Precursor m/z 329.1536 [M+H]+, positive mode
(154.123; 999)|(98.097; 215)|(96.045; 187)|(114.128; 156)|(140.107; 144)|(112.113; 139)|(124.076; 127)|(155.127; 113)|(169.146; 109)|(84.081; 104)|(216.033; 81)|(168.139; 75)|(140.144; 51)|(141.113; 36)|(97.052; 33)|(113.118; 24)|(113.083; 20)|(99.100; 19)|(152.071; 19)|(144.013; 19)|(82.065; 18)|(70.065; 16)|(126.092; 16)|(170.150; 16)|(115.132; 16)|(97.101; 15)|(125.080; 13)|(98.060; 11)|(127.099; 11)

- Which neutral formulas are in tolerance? C15H22ClFN4O (-0.9 ppm), C15H24N2O4S (+2.0 ppm), C16H20N6S (-2.1 ppm), C14H26ClFO5 (+3.2 ppm), C8H19ClF2N10 (+3.8 ppm); 50 CHNOPSFCl formulas within 10 ppm
- Best-fit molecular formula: C15H24N2O4S
- Identify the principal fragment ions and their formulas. 154.123 C9H16NO+, 140.107 C8H14NO+, 114.128 C7H16N+, 98.097 C6H12N+, 96.045 C5H6NO+
- What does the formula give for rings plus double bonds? 5
- What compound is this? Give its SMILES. Cc1cc(CS(=O)(=O)C(C)C(=O)N2CC(C)CC(C)C2)no1
- Instrument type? Bruker timsTOF Pro 2
- Energy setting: 40 eV
- Collision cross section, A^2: 171.6
